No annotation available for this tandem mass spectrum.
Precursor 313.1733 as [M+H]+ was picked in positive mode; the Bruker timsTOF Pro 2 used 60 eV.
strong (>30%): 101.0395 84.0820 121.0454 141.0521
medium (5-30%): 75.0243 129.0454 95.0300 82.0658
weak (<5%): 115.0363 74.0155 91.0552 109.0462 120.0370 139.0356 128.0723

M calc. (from [M+H]+): 313.1733 - 1.0073 = 312.1660 Da
28 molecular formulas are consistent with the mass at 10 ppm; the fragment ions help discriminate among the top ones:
C13H23F3N2O3 -0.2 ppm, 95%
C11H20N8O3 +0.6 ppm, 94%
C16H22F2N2O2 +3.5 ppm, 100%
C19H21FN2O +7.2 ppm, 88%
C9H19F3N8O +8.4 ppm, 89%
Fragment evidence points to C16H22F2N2O2; deviation +3.5 ppm, 6 rings plus double bonds.
Main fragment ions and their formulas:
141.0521 C8H7F2+, loss of C8H16N2O2
115.0363 C6H5F2+, loss of C10H18N2O2
84.0820 C5H10N+, loss of C11H13F2NO2; tetrahydropyridinium (piperidine type)
82.0658 C5H8N+, loss of C11H15F2NO2
Substructures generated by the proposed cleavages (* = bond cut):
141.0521 *CCc1ccc(F)cc1F
115.0363 *c1ccc(F)cc1F
84.0820 *C1CCN(*)CC1
82.0658 *C1CCN(*)CC1
Which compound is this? N-[2-(2,4-difluorophenyl)ethyl]-4-ethoxypiperidine-1-carboxamide, C16H22F2N2O2, SMILES CCOC1CCN(C(=O)NCCc2ccc(F)cc2F)CC1.
